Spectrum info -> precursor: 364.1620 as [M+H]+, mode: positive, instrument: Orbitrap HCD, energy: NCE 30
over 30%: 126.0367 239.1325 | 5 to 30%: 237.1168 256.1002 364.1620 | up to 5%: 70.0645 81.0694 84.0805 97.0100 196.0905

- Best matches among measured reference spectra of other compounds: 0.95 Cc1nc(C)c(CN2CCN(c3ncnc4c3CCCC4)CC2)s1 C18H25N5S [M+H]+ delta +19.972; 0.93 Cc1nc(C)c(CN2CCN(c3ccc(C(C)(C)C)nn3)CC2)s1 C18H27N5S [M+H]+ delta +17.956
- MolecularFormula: C17H25N5S2
- Fragment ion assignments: 239.1325 C11H19N4S+, 237.1168 C11H17N4S+, 126.0367 C6H8NS+
- From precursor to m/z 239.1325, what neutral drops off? C6H7NS
- Structure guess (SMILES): CSc1nc(C)c(C)c(N2CCN(Cc3sc(C)nc3C)CC2)n1
